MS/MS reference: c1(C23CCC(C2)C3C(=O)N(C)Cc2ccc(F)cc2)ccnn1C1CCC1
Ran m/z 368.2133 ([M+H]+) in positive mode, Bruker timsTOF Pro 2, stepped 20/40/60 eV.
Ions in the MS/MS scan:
| m/z | rel. int. | ion |
|---|---|---|
| 368.215 | 100 | C22H27FN3O+ |
| 109.045 | 29 | C7H6F+ |
| 133.077 | 26 |  |
| 175.087 | 15 | C10H11N2O+ |
| 314.167 | 10 | C18H21FN3O+ |
| 229.135 | 9 | C14H17N2O+ |
| 187.123 | 8 | C12H15N2+ |
| 147.092 | 6 |  |
Collision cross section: 190.1
